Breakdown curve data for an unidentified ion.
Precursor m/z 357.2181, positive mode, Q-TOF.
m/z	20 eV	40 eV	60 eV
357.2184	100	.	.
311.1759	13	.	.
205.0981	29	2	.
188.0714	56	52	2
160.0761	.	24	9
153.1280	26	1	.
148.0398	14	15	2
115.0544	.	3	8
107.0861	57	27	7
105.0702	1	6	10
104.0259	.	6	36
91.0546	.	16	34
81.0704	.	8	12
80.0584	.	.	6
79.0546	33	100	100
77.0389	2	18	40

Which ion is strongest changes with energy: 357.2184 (C21H29N2O3+) at the low end, 79.0546 (C6H7+) at the high end.
Identify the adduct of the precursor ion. [M+H]+. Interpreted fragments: 311.1759 C19H23N2O2+; 205.0981 C11H13N2O2+; 188.0714 C11H10NO2+; 160.0761 C10H10NO+; 153.1280 C10H17O+; 148.0398 C8H6NO2+; 107.0861 C8H11+; 105.0702 C8H9+. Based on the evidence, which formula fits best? C21H28N2O3. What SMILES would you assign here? CCOC1CC(NC(=O)c2ccc(C(=O)NC3CC3)cc2)C12CCCC2. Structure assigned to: N1-cyclopropyl-N4-{3-ethoxyspiro[3.4]octan-1-yl}benzene-1,4-dicarboxamide.
